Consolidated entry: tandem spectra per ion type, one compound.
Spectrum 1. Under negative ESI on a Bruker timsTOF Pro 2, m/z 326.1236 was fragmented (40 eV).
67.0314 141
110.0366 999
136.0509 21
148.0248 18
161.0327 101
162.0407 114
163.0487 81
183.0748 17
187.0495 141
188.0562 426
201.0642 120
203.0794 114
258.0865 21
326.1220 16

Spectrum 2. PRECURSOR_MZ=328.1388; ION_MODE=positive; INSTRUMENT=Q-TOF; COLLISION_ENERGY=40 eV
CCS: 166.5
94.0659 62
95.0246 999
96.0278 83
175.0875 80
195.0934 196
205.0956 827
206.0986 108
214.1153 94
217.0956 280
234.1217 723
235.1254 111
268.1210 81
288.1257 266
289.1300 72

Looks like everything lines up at 327.1309 from 326.1236 as [M-H]-, 327.1315 from 328.1388 as [M+H]+ neutral.
1. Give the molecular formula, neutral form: C14H16F3N5O
2. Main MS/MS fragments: from the [M-H]- precursor, 203.0794 C9H10F3N2-, 201.0642 C9H8F3N2-, 187.0495 C8H6F3N2-, 161.0327 C6H4F3N2-, 110.0366 C4H4N3O-
3. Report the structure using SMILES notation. Cn1cc(C(F)(F)F)nc1C1CCCN(C(=O)c2cc[nH]n2)C1
